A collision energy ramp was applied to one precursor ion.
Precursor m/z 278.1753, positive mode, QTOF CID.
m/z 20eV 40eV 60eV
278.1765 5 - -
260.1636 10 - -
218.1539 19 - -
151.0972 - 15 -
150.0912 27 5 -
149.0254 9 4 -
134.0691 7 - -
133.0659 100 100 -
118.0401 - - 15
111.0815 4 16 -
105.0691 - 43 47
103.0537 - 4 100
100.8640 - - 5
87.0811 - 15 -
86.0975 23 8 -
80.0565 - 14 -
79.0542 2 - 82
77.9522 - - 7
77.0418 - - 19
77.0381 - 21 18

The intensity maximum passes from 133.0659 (C9H9O+) at low energy to 103.0537 (C8H7+) at high energy.
1. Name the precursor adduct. [M+H]+
2. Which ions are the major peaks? 260.1636 C16H22NO2+; 218.1539 C14H20NO+; 150.0912 C9H12NO+; 133.0659 C9H9O+; 118.0401 C8H6O+; 111.0815 C7H11O+; 105.0691 C8H9+; 103.0537 C8H7+
3. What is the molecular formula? C16H23NO3
4. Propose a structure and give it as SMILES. CCc1ccc(C(=O)NC(C)(CC(=O)O)C(C)C)cc1
